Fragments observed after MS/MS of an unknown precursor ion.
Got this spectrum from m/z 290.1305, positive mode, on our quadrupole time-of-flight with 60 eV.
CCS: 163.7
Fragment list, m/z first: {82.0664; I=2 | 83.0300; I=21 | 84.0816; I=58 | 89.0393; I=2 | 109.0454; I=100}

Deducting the [M+H]+ adduct from the precursor gives 290.1305 - 1.0073 = 289.1232 Da.
Candidates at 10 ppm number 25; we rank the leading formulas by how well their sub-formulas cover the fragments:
C8H16FN9S -0.4 ppm, 100%
C15H16FN3O2 +2.0 ppm, 100%
C12H17F2N3O3 -2.0 ppm, 100%
C10H17ClFN7 +4.9 ppm, 100%
C10H16F5N3O +6.5 ppm, 100%
Fragment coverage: C15H16FN3O2 equals C8H16FN9S. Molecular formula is C15H16FN3O2 (+2.0 ppm, RDBE 9).
So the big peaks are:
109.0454 C7H6F+, loss of C8H11N3O2; fluorobenzyl
84.0816 C5H10N+, loss of C10H7FN2O2; tetrahydropyridinium (piperidine type)
It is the C15H16FN3O2 compound drawn as o1cnc(C2CCCCN2C(=O)Cc2cccc(F)c2)n1.
Stereo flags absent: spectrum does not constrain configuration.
